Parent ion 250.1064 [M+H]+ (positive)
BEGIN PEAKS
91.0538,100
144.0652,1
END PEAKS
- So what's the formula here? C13H15NO4
- Assign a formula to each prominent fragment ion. 91.0538 C7H7+
- Functional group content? carboxylic acid; lactam; benzene ring; morpholine
- Putative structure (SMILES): CC1OCC(=O)N(Cc2ccccc2)C1C(=O)O
- Instrument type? Orbitrap ID-X
- Which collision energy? 30% (normalized)
